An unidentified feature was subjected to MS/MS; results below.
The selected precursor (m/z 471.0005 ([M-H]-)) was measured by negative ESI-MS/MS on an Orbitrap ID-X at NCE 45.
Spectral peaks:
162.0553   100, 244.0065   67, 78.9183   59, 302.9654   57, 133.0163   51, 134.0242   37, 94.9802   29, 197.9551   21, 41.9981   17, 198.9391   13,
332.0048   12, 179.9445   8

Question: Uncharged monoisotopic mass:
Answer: 472.0092
Question: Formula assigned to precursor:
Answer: C21H16BrN2O4S-
Question: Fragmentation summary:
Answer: 244.0065 C12H6NO3S-; 162.0553 C9H8NO2-; 78.9183 Br-
Question: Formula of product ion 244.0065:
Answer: C12H6NO3S-
Question: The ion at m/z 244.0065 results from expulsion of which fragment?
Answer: C9H10BrNO
Question: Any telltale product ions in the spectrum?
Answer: 78.9183 = bromide, 41.9981 = cyanate
Question: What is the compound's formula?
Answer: C21H17BrN2O4S
Question: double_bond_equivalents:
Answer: 14
Question: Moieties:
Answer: ester; amide; benzene ring; thiophene; aryl bromide
Question: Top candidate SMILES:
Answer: CCOc1cc(C=NNC(=O)c2ccc(Br)cc2)ccc1OC(=O)c1cccs1
